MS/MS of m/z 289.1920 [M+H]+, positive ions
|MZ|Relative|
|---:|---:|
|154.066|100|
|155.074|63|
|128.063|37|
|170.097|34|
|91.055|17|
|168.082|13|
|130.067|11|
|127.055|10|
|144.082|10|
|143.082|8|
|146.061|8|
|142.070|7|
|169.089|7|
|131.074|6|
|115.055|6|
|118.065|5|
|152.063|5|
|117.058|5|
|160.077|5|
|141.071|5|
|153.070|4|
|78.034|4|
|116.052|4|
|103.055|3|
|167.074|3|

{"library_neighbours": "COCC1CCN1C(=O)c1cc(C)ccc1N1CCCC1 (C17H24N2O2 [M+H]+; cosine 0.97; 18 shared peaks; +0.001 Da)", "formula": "C17H24N2O2", "precursor_ion": "C17H25N2O2+", "rdbe": "7", "smiles": "CCOC1CN(C(=O)c2cc(C)ccc2N2CCCC2)C1", "instrument": "Bruker timsTOF Pro 2", "collision_energy": "60 eV"}
